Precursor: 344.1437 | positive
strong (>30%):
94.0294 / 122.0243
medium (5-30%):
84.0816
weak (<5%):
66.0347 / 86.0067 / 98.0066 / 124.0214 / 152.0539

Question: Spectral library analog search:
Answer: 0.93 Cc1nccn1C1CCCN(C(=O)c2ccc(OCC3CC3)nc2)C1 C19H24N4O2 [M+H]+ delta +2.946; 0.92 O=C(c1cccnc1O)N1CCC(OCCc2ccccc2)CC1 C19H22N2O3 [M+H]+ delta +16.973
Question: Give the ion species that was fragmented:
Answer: [M+H]+
Question: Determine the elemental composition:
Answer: C18H21N3O2S
Question: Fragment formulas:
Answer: 152.0539 C8H10NS+; 122.0243 C6H4NO2+; 94.0294 C5H4NO+; 86.0067 C3H4NS+; 84.0816 C5H10N+; 66.0347 C4H4N+
Question: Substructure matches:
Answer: amide, pyridine, piperidine, thiazole
Question: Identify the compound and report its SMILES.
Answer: O=C(c1ccc(OCC2CC2)nc1)N1CCCCC1c1nccs1
Question: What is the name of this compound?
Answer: 2-(cyclopropylmethoxy)-5-[2-(1,3-thiazol-2-yl)piperidine-1-carbonyl]pyridine
Question: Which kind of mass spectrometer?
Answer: Bruker timsTOF Pro 2
Question: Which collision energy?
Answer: 60 eV
Question: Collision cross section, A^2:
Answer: 186.8
